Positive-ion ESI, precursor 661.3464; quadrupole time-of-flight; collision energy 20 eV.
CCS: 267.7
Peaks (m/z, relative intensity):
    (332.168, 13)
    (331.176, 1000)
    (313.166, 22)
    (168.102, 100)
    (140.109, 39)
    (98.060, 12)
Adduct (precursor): [2M+H]+. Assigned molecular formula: C17H22N4O3. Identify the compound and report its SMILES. Cc1ccc(-c2cc(NC(=O)C(C(C)C)N3CCCC3=O)[nH]n2)o1.
